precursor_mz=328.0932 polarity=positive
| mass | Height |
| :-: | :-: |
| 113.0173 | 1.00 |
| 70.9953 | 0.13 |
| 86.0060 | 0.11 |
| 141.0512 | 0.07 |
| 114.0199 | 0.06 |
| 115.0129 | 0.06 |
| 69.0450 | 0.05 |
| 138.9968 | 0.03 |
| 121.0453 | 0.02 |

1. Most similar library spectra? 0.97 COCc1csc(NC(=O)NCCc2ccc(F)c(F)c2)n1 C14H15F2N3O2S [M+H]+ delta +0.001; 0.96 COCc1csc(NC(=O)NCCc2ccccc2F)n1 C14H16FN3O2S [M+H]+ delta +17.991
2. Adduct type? [M+H]+
3. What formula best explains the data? C14H15F2N3O2S
4. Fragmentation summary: 141.0512 C8H7F2+, 113.0173 C4H5N2S+, 86.0060 C3H4NS+, 69.0450 C3H5N2+
5. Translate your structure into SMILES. COCc1csc(NC(=O)NCCc2cc(F)ccc2F)n1
6. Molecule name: 1-[2-(2,5-difluorophenyl)ethyl]-3-[4-(methoxymethyl)-1,3-thiazol-2-yl]urea
7. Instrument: Bruker timsTOF Pro 2
8. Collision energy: 40 eV
9. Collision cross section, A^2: 171.9
